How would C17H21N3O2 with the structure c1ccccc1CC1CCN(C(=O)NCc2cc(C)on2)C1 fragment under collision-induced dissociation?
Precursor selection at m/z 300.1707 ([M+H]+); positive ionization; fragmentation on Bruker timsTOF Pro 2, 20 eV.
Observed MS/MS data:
m/z 188.1079[1.00] 145.1016[0.71] 300.1716[0.30] 162.1286[0.17] 143.0861[0.15] 91.0546[0.09] 139.0506[0.07] 117.0704[0.06] 160.1129[0.02].
